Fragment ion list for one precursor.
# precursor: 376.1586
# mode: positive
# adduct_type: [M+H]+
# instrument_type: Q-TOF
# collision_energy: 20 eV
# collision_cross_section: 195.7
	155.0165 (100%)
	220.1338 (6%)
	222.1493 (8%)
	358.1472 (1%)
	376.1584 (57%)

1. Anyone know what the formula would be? C20H25NO4S
2. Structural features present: carboxylic acid; tertiary amine; benzene ring; morpholine; thiophene
3. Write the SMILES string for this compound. Cc1sc(C(=O)O)cc1CN1CC(COc2ccccc2)OC(C)(C)C1
